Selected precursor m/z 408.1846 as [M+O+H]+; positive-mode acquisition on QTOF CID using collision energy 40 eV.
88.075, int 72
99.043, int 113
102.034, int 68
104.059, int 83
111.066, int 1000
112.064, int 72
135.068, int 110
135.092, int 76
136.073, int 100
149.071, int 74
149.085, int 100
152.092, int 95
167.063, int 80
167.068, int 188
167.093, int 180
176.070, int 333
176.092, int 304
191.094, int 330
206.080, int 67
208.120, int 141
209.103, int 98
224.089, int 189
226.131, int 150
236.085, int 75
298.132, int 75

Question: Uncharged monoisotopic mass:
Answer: 391.1820
Question: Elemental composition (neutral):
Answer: C19H23F2N5O2
Question: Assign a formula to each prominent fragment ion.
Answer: 224.089 C12H12F2NO+, 176.092 C8H10N5+, 111.066 C4H7N4+
Question: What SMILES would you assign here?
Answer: c1(N2CC(NC(=O)CCCc3cc(F)ccc3F)C(OC)C2)ccnc(N)n1
Question: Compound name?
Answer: rac-N-[(3R,4S)-1-(2-aminopyrimidin-4-yl)-4-methoxypyrrolidin-3-yl]-4-(2,5-difluorophenyl)butanamide
